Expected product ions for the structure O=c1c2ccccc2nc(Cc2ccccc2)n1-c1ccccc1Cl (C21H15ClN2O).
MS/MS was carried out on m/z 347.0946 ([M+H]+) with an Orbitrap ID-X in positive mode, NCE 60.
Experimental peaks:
m_z: [91.0539, 120.0440, 166.0052, 220.0756, 228.0573, 234.0785, 347.0939]
rel_int: [100, 5, 6, 4, 10, 4, 9]
annotation: ["C7H7+", null, null, "C15H10NO+", null, "C15H10N2O+", "C21H16ClN2O+"]
